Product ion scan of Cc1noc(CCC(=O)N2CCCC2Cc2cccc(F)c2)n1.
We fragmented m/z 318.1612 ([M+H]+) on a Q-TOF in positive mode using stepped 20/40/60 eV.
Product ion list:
30-100%:
109.045 [C7H6F+], 139.051 [C6H7N2O2+], 180.119 [C11H15FN+], 318.162 [C17H21FN3O2+]
5-30%:
135.061 [C9H8F+], 163.092 [C11H12F+]
0-5%:
68.050 [C4H6N+], 70.066 [C4H8N+], 83.027, 111.056, 115.055 [C9H7+], 262.124
CCS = 171.0
